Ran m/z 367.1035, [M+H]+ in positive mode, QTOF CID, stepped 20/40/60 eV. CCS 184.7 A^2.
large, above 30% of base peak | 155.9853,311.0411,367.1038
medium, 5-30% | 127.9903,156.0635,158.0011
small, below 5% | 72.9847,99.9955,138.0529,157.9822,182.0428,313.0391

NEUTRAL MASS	366.0958
FORMULA	C15H18ClF3N2O3
FRAGMENTS	311.0411 C11H11ClF3N2O3+, 156.0635 C5H9F3NO+, 155.9853 C6H3ClNO2+, 138.0529 C5H7F3N+, 127.9903 C5H3ClNO+
GROUPS	amide, alcohol, pyridine, pyrrolidine, trifluoromethyl, aryl chloride
SMILES	CC(C)COc1ncc(C(=O)N2CCC(O)(C(F)(F)F)C2)cc1Cl
NAME	1-[5-chloro-6-(2-methylpropoxy)pyridine-3-carbonyl]-3-(trifluoromethyl)pyrrolidin-3-ol
